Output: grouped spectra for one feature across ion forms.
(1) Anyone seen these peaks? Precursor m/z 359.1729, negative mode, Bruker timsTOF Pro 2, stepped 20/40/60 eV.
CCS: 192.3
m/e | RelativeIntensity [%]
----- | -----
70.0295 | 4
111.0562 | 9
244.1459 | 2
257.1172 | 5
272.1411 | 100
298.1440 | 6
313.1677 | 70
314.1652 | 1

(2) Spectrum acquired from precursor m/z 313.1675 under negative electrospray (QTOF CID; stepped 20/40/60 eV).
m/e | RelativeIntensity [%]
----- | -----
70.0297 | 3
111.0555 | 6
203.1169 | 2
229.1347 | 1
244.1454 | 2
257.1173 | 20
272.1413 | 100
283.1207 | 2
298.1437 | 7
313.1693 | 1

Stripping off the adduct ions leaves 314.1747 from 359.1729 as [M+HCOO]-, 314.1748 from 313.1675 as [M-H]-.
formula: C17H22N4O2
fragments: from the [M-H]- precursor, 298.1437 C16H18N4O2-, 272.1413 C15H18N3O2-, 257.1173 C14H15N3O2-, 111.0555 C5H7N2O-, 70.0297 C3H4NO-
smiles: Cc1noc(C)c1NC(=O)NCC1CCN(c2ccccc2)C1
